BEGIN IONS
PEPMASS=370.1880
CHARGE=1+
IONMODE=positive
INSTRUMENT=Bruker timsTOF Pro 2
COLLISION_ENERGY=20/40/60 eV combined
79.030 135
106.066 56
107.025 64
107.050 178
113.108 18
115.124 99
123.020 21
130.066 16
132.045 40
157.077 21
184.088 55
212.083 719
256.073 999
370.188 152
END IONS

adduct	[M+H]+
formula	C19H23N5O3
smiles	C(=O)(Nc1ccc(CN2CCN(CC)CC2)cc1)c1cnc(C(=O)O)cn1
